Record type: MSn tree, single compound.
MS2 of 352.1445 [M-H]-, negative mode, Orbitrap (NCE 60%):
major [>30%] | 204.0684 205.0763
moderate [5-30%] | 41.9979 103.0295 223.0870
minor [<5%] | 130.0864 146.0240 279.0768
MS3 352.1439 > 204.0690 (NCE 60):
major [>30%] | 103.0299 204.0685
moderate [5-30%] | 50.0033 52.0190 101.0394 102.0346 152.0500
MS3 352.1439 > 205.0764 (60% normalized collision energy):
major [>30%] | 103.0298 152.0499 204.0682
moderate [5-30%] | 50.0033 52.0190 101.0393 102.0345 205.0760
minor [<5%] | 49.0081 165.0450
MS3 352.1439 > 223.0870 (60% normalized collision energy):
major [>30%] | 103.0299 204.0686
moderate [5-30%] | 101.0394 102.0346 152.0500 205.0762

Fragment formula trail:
C23H18N3O- -(C9H10NO)-> C14H8N2-
C23H18N3O- -(C9H9NO)-> C14H9N2-
1. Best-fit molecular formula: C23H19N3O
2. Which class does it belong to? Quinoline carboxamides
3. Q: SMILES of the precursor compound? O=C(NCCc1ccccc1)c1cc(-c2cccnc2)nc2ccccc12
